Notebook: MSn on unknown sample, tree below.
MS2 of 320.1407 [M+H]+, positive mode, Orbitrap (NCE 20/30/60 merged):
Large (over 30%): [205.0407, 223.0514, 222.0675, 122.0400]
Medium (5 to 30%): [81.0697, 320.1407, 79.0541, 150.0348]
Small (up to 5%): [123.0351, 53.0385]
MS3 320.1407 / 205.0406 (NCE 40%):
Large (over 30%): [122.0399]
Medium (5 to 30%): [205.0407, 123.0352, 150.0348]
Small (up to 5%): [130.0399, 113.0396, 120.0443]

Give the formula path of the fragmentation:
C16H19FN3O3+, minus C6H13NO gives C10H6FN2O2+
formula	C16H18FN3O3
smiles	O=C(NC1CCC(O)CC1)c1nn(-c2ccccc2F)cc1O
